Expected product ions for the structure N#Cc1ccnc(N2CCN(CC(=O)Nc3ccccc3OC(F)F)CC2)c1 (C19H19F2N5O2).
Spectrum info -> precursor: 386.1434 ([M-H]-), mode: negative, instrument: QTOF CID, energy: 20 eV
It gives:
peaks:
  118.0301: 0.62  # C7H4NO-
  200.0833: 0.18  # C11H10N3O-
  227.0938: 0.09  # C12H11N4O-
  247.1013: 0.03
  318.1369: 0.02
  336.1474: 0.41  # C18H18N5O2-
  386.1438: 1.00  # C19H18F2N5O2-
Collision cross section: 195.0
